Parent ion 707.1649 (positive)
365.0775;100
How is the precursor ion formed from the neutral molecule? [2M+Na]+. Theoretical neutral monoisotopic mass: 342.0884. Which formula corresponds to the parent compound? C17H15ClN4O2. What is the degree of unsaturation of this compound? 12. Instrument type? Bruker timsTOF Pro 2. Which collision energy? 60 eV. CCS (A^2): 262.6.
